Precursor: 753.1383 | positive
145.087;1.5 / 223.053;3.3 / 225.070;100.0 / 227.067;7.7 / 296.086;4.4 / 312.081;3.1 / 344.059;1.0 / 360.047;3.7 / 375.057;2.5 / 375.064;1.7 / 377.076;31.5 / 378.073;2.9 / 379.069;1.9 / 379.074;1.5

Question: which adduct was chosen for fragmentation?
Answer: [2M+H]+
Question: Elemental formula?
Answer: C16H16N4O3S2
Question: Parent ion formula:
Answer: C32H33N8O6S4+
Question: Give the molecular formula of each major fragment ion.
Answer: 360.047 C16H14N3O3S2+; 296.086 C16H14N3OS+
Question: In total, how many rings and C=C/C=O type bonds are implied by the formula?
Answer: 11
Question: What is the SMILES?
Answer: C1(C)Cc2cc(S(N)(=O)=O)ccc2N1Cc1nc(-c2cccs2)no1
Question: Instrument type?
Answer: Bruker timsTOF Pro 2
Question: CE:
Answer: 20/40/60 eV combined
Question: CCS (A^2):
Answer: 255.3
